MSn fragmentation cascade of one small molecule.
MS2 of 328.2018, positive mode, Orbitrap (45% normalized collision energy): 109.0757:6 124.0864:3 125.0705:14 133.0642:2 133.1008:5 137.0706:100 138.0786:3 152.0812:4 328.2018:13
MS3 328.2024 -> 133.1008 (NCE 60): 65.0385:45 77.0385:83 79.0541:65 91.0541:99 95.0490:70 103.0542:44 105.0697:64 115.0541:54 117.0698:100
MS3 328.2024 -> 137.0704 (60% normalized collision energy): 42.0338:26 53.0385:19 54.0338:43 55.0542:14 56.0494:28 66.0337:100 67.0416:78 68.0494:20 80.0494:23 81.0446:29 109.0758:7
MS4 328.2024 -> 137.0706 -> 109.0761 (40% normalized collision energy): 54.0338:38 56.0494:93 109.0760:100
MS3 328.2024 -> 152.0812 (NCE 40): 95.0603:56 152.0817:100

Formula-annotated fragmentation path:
C19H26N3O2+ -(C9H13N3O2)-> C10H13+
C19H26N3O2+ -(C12H17NO)-> C7H9N2O+ -(CO)-> C6H9N2+
C19H26N3O2+ -(C12H16O)-> C7H10N3O+
1. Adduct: [M+H]+
2. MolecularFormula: C19H25N3O2
3. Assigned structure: CC(C)c1ccc(CCC(=O)NCc2cnc3n2CCOC3)cc1
